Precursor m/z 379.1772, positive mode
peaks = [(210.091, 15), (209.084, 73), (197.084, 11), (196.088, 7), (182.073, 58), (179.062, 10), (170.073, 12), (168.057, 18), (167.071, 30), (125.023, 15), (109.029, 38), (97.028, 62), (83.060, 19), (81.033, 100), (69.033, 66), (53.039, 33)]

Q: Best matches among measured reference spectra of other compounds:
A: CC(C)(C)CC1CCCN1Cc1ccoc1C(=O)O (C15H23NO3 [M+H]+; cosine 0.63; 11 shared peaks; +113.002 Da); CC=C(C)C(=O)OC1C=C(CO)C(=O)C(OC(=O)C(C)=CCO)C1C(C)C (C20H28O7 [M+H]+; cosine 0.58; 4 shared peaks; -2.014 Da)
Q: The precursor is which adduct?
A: [M+H]+
Q: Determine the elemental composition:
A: C18H23FN4O4
Q: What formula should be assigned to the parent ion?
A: C18H24FN4O4+
Q: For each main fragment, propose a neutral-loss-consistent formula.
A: 209.084 C9H10FN4O+; 182.073 C8H9FN3O+; 97.028 C5H5O2+; 81.033 C5H5O+; 69.033 C4H5O+
Q: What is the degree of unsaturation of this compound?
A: 9
Q: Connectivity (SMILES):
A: Cc1nc(N2CCN(C(=O)c3ccc(COC(C)C)o3)CC2)[nH]c(=O)c1F
Q: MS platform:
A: Orbitrap ID-X
Q: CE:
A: 60% (normalized)
